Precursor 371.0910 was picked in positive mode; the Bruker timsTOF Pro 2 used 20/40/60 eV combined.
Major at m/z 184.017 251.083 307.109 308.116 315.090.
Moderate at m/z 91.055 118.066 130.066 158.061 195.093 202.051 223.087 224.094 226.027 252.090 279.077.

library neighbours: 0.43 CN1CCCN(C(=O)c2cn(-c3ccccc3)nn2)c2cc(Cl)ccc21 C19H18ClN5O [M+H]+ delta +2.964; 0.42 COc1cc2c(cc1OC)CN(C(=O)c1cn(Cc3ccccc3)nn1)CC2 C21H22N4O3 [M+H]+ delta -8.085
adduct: [M+H]+
formula: C18H15ClN4O3
groups: amide, benzene ring, aryl chloride
smiles: Cc1cccc(-n2cc(C(=O)Nc3cc4c(cc3Cl)OCCO4)nn2)c1
